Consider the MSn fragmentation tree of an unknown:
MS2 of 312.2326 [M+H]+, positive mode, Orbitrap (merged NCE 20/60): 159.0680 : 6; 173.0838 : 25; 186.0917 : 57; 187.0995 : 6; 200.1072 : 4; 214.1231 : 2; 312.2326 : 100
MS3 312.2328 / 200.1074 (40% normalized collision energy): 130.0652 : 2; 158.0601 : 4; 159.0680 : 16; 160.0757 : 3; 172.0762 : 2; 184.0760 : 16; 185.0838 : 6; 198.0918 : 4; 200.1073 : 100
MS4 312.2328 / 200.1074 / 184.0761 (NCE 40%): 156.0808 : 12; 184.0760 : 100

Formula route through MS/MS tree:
C21H30NO+, minus C8H16 gives C13H14NO+, minus CH4 gives C12H10NO+
- Chemical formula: C21H29NO
- Structural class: Quinolines and derivatives / Quinolones and derivatives
- Any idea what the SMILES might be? CCCCC=CCCCCCc1cc(=O)c2ccccc2n1C
- What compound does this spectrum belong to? (Z)-1-Methyl-2-(undec-6-enyl)quinolin-4(1H)-one
